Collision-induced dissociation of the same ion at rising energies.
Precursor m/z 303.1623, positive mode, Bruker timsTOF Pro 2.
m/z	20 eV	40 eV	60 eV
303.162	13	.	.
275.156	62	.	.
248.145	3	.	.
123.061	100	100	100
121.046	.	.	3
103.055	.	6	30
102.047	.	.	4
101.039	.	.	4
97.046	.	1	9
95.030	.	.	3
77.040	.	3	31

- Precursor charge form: [M+H]+
- Key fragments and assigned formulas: 123.061 C8H8F+
- What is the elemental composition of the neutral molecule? C16H19FN4O
- Best-matching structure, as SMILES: Cc1cc(CN(C)C(=O)C2CCc3[nH]nnc3C2)ccc1F
